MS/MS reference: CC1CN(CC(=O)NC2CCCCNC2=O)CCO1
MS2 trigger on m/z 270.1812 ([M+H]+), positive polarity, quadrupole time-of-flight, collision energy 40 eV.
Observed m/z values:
70.0653 49
84.0808 104
86.0965 21
96.0811 60
99.0678 29
114.0917 999
Ion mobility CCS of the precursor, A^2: 166.4
